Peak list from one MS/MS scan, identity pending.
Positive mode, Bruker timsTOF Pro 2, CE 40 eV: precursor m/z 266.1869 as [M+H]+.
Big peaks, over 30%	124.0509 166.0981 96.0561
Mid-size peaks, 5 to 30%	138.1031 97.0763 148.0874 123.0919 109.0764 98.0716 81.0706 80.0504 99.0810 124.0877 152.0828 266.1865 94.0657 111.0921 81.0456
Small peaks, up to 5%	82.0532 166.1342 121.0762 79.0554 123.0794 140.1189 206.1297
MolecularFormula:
C14H23N3O2
Proposed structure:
CC(C)c1nn(C)cc1NC(=O)C1CCCOC1C
